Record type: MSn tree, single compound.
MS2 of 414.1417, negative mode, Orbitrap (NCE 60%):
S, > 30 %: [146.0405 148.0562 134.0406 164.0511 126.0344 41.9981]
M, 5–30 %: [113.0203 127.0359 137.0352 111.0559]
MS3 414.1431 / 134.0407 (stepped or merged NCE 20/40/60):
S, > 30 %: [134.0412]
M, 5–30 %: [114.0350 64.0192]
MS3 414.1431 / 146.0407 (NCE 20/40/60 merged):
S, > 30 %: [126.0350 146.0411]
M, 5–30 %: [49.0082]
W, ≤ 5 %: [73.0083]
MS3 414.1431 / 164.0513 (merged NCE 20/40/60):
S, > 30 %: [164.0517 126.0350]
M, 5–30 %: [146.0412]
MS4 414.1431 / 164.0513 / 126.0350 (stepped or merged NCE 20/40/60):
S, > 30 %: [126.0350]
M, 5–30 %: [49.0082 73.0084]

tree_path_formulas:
C22H19F3N3O2-, minus C14H14F2N2O2 gives C8H5FN-
C22H19F3N3O2-, minus C13H14F2N2O2 gives C9H5FN-
C22H19F3N3O2-, minus C13H12F2N2O gives C9H7FNO-, minus FH3O gives C9H4N-
How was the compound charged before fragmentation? [M-H]-. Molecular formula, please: C22H20F3N3O2. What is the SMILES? O=C(Cc1c[nH]c2ccc(F)cc12)NC1CCCN(Cc2ccc(F)cc2F)C1=O.
